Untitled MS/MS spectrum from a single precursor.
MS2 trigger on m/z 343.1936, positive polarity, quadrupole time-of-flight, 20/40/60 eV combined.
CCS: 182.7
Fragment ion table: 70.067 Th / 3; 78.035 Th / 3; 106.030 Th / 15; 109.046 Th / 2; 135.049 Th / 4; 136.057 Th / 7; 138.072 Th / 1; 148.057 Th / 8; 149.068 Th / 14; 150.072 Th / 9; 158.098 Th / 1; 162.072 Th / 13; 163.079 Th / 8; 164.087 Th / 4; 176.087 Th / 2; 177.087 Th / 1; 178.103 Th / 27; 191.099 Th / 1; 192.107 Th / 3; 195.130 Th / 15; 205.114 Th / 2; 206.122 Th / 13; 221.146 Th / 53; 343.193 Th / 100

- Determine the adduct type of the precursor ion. [M+H]+
- State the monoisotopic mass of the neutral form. 342.1856
- Looking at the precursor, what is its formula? C19H24FN4O+
- List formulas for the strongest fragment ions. 221.146 C13H18FN2+, 206.122 C12H15FN2+, 195.130 C11H16FN2+, 178.103 C11H13FN+, 162.072 C10H9FN+, 150.072 C9H9FN+, 148.057 C9H7FN+, 106.030 C6H4NO+
- Note: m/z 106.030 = C6H4NO+
- Identify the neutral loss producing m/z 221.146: C6H6N2O
- Composition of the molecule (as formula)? C19H23FN4O
- Note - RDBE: 10
- Does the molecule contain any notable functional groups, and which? amide; tertiary amine; aniline nitrogen; benzene ring; pyridine; piperazine; aryl fluoride
- Structure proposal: CC(NC(=O)c1ccncc1)c1cc(F)ccc1N1CCN(C)CC1
